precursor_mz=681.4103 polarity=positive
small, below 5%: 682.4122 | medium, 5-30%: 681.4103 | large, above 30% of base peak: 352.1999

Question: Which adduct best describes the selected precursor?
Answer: [2M+Na]+
Question: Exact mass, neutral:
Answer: 329.2103
Question: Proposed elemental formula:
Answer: C19H27N3O2
Question: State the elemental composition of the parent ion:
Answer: C38H54N6NaO4+
Question: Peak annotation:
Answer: 352.1999 C19H27N3NaO2+
Question: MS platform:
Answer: Bruker timsTOF Pro 2
Question: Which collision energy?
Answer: 20 eV
Question: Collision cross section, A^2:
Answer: 264.0
